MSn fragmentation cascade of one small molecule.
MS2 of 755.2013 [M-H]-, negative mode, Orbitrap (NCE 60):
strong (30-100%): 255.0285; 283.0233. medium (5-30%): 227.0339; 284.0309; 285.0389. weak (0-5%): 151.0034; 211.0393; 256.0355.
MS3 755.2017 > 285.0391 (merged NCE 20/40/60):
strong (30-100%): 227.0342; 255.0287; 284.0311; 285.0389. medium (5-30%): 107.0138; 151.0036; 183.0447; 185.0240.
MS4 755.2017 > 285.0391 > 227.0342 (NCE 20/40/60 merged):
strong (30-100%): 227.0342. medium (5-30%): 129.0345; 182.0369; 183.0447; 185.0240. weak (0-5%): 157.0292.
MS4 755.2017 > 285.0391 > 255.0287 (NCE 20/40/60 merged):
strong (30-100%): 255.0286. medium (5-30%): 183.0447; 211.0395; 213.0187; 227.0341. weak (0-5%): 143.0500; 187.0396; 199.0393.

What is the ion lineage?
C33H39O20- -(C18H30O14)-> C15H9O6- -(C2H2O2)-> C13H7O4-
C33H39O20- -(C18H30O14)-> C15H9O6- -(CH2O)-> C14H7O5-
Question: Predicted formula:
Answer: C33H40O20
Question: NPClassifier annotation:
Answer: Shikimates and Phenylpropanoids; Flavonoids
Question: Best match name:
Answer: Kaempferol 3-O-neohesperidoside 7-O-glucoside
Question: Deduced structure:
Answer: CC1OC(OC2C(Oc3c(-c4ccc(O)cc4)oc4cc(OC5OC(CO)C(O)C(O)C5O)cc(O)c4c3=O)OC(CO)C(O)C2O)C(O)C(O)C1O
